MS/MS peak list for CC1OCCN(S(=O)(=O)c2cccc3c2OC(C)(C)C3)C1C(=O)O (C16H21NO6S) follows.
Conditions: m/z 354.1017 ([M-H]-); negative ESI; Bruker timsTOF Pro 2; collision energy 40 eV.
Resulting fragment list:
strong (>30%): 147.082 162.069
medium (5-30%): 146.074 211.044 266.087
weak (<5%): 63.963 89.040 227.039
